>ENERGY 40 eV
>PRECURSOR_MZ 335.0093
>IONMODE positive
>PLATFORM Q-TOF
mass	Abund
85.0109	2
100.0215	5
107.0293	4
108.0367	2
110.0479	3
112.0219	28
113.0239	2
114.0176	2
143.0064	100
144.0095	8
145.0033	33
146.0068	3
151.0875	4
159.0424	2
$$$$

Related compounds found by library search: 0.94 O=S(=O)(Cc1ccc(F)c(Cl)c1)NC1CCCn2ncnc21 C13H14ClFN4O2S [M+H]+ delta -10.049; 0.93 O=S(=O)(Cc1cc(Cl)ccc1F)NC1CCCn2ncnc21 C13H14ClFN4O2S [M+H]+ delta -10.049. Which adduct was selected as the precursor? [M+H]+. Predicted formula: C12H12ClFN2O2S2. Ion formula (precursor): C12H13ClFN2O2S2+. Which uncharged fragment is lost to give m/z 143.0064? C5H8N2O2S2. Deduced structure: Cc1cnc(CNS(=O)(=O)Cc2ccc(F)c(Cl)c2)s1.
